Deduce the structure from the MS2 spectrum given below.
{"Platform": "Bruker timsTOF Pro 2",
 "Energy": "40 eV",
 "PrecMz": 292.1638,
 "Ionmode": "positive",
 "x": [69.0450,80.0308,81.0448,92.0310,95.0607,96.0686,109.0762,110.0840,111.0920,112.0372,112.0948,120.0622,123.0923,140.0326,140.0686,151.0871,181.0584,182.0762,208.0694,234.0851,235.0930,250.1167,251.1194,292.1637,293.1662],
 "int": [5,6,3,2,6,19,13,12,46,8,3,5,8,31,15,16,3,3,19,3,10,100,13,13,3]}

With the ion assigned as [M+H]+, the free molecule has mass 292.1638 - 1.0073 = 291.1565.
My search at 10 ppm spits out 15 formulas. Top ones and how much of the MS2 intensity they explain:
C8H18FN9O2 -0.8 ppm, 43%
C13H20F3N3O +2.3 ppm, 85%
C11H17N9O +3.2 ppm, 81%
C11H25N5S2 +4.8 ppm, 70%
C13H20F3N3O explains m/z 80.0308 as C2H4F2N+, a fragment for which C11H17N9O has no subformula.
Best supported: C13H20F3N3O, mass error +2.3 ppm, RDBE 4.
Candidate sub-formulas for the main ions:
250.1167 C10H15F3N3O+, loss of propene (C3H6)
208.0694 C7H9F3N3O+, loss of C6H12
151.0871 C8H11N2O+, loss of C5H10F3N
140.0686 C5H9F3N+, loss of C8H12N2O
140.0326 C4H5F3NO+, loss of C9H16N2
111.0920 C6H11N2+, loss of C7H10F3NO
110.0840 C6H10N2+, loss of C7H11F3NO
109.0762 C6H9N2+, loss of C7H12F3NO
96.0686 C5H8N2+, loss of C8H13F3NO
The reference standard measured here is N-(propan-2-yl)-2-[2-(propan-2-yl)-1H-imidazol-1-yl]-N-(2,2,2-trifluoroethyl)acetamide, C13H20F3N3O, CC(C)c1nccn1CC(=O)N(CC(F)(F)F)C(C)C.
